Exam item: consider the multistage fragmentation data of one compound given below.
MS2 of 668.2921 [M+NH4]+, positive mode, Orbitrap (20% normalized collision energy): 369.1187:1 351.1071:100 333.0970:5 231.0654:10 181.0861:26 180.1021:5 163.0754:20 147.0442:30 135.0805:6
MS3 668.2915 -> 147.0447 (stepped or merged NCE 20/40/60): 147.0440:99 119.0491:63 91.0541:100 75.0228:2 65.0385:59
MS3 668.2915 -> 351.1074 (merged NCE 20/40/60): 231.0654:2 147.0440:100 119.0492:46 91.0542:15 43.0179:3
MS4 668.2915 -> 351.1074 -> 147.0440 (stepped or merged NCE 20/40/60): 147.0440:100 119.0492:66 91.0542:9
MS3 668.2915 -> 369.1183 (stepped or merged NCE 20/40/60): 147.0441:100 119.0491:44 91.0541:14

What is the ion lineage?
C32H46NO14+ -(C23H39NO12)-> C9H7O2+
C32H46NO14+ -(C15H27NO6)-> C17H19O8+ -(C8H12O6)-> C9H7O2+
C32H46NO14+ -(C15H25NO5)-> C17H21O9+
Elemental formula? C32H42O14. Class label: Terpene glycosides. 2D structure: CC(=O)OCC1(O)CCC2C(COC3OC(CO)C(O)C(O)C3OC(=O)C=Cc3ccc(O)cc3)=COC(OC(=O)CC(C)C)C21.
